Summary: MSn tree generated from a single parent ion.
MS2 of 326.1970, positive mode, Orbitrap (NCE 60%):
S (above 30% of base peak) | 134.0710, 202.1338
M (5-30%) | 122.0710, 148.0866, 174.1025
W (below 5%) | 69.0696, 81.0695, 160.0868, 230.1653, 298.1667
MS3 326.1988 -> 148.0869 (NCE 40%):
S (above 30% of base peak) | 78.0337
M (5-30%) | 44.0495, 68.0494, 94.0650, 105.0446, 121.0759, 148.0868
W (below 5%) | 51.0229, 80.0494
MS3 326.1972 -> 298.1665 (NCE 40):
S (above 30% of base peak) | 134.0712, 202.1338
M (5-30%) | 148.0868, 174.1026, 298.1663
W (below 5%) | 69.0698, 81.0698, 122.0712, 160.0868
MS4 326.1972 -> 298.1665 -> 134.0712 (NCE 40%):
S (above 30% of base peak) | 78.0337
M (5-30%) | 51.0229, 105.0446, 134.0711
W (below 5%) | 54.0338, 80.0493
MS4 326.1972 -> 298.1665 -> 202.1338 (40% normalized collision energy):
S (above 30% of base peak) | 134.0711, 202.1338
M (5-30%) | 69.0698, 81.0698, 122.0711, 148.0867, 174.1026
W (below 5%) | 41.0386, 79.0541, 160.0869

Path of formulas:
C18H24N5O+ -(C10H14N2O)-> C8H10N3+
C18H24N5O+ -(C2H4)-> C16H20N5O+ -(C9H12N2O)-> C7H8N3+
C18H24N5O+ -(C2H4)-> C16H20N5O+ -(C4H4N2O)-> C12H16N3+
ADDUCT	[M+H]+
FORMULA	C18H23N5O
SMILES	c1cnc(OCC2CCN(c3cc(C4CCC4)ncn3)CC2)cn1
NAME	4-cyclobutyl-6-{4-[(pyrazin-2-yloxy)methyl]piperidin-1-yl}pyrimidine
